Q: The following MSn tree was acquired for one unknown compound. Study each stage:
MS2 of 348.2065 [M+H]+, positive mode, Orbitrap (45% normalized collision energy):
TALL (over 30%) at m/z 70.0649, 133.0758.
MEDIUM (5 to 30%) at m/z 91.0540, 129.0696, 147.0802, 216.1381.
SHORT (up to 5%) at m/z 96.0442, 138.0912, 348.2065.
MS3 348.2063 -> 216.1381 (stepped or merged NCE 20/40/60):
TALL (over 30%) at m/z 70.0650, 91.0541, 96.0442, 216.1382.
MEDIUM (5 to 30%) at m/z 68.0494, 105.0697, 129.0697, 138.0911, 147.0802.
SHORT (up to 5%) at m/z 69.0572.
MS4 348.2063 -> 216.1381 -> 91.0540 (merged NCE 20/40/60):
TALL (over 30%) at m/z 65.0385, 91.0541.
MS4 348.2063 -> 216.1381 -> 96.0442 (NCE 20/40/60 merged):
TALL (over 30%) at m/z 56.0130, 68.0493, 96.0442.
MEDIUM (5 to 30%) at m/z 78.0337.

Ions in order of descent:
C22H26N3O+ -(C8H8N2)-> C14H18NO+ -(C7H11NO)-> C7H7+
C22H26N3O+ -(C8H8N2)-> C14H18NO+ -(C9H12)-> C5H6NO+
{"formula": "C22H25N3O", "smiles": "Cc1nc2ccccc2n1C1CCN(C(=O)CCCc2ccccc2)C1"}
